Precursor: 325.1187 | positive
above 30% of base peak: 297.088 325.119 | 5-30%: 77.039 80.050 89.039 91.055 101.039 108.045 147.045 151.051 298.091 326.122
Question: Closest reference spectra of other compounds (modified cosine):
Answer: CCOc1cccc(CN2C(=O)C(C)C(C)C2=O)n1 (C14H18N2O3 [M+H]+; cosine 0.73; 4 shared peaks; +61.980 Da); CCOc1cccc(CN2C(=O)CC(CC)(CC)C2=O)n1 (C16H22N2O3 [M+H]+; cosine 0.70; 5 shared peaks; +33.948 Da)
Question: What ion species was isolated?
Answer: [M+H]+
Question: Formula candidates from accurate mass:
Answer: C18H16N2O4 (+1.3 ppm), C10H21Cl2F3N4 (+5.8 ppm), C8H18Cl2N10 (+6.6 ppm), C10H18ClF5N4 (-8.0 ppm); 61 CHNOPSFCl formulas within 10 ppm
Question: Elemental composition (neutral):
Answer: C18H16N2O4
Question: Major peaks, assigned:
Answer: 297.088 C16H13N2O4+; 147.045 C9H7O2+; 80.050 C5H6N+
Question: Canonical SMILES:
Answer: CCOc1cc(CNC(=O)c2cc(=O)c3ccccc3o2)ccn1
Question: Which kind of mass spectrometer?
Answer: Bruker timsTOF Pro 2
Question: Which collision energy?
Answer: stepped 20/40/60 eV
Question: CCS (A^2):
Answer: 184.6
